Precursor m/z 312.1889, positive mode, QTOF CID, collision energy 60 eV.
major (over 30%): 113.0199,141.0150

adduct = [M+H]+
formula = C16H23F2N3O
smiles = CC(CNC(=O)c1ccc(F)c(F)c1)CN1CCN(C)CC1
